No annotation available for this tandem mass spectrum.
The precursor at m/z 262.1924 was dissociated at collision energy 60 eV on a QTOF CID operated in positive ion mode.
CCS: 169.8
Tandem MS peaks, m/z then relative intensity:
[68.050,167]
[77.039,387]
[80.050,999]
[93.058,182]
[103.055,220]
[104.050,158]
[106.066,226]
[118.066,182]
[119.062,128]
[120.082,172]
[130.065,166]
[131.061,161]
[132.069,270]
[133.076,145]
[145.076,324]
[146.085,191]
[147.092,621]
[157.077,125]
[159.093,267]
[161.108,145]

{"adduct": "[M+H]+", "precursor_ion": "C15H24N3O+", "formula": "C15H23N3O", "rdbe": "6", "smiles": "N1(CC(O)C(C)C)CCc2nc(C3CC3)ncc2C1"}
